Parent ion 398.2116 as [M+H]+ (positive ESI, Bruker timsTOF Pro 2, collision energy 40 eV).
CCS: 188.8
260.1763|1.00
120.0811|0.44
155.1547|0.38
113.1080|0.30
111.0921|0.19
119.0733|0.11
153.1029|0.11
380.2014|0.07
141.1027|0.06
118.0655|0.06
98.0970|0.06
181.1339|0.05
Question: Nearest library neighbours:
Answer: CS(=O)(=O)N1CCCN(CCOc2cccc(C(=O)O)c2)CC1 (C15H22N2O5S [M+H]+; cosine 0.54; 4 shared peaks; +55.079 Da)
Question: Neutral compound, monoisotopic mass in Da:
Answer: 397.2035
Question: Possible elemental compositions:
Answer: C19H31N3O4S (+2.0 ppm), C16H29F2N3O6 (+4.7 ppm), C18H34Cl2FN3O (-5.0 ppm); 64 CHNOPSFCl formulas within 10 ppm
Question: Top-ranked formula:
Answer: C19H31N3O4S
Question: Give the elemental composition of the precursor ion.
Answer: C19H32N3O4S+
Question: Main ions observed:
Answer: 260.1763 C15H22N3O+; 155.1547 C9H19N2+; 120.0811 C8H10N+
Question: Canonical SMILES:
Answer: Cc1ccccc1N(CC(=O)N1CCN(CC(C)(C)O)C(C)C1)S(C)(=O)=O
